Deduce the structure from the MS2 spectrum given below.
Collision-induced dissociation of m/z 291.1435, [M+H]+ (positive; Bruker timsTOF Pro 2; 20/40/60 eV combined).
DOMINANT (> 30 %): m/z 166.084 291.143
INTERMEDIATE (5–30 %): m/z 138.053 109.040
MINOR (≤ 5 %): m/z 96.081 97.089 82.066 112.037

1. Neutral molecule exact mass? 290.1354
2. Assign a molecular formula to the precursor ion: C12H18F3N4O+
3. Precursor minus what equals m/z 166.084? C5H7N3O
4. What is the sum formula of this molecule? C12H17F3N4O
5. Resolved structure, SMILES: CN1CC(NC(=O)c2cn(C)cn2)CCC1C(F)(F)F
